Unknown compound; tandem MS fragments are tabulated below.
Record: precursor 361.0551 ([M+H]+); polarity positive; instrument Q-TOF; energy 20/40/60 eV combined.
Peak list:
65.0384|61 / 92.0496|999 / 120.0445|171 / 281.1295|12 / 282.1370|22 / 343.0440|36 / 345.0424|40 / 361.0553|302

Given [M+H]+, one obtains M = 361.0551 - 1.0073 = 360.0478 Da.
Allowing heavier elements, C17H17BrN2O2 fits at +1.3 ppm (RDBE 10).
With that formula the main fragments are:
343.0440 C17H16BrN2O+, loss of water (H2O)
120.0445 C7H6NO+, loss of C10H12BrNO
92.0496 C6H6N+, loss of C11H12BrNO2
65.0384 C5H5+, loss of C12H13BrN2O2
Confirmed: Cc1cccc(C(=O)N2CC(C)(C)Oc3cc(Br)ccc32)n1 (C17H17BrN2O2).
